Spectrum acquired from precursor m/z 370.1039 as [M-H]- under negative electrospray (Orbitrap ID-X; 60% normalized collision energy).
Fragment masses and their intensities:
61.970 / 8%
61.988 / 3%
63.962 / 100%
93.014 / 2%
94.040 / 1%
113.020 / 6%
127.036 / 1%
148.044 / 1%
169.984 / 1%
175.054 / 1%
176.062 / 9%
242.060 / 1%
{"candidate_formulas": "C16H19F2N3O3S (-0.9 ppm), C18H17N3O6 (-1.5 ppm), C11H14F5N7O2 (-4.7 ppm); 56 CHNOPSFCl formulas within 5 ppm", "formula": "C16H19F2N3O3S", "fragments": "113.020 C6H3F2-; 63.962 O2S-; 61.970 NOS-", "smiles": "O=S(=O)(Cc1cc(F)ccc1F)Nc1cnn(CC2CCCCO2)c1"}
